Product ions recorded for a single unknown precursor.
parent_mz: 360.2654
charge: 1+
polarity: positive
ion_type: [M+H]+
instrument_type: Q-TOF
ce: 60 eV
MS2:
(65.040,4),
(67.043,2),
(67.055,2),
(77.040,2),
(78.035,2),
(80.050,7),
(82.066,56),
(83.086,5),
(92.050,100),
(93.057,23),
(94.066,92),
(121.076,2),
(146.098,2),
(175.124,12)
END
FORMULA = C21H33N3O2
GROUPS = amide, tertiary amine, pyridine, piperidine
SMILES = CCC(OC1CCCCC1)C(=O)NC1CCN(Cc2cccnc2)CC1
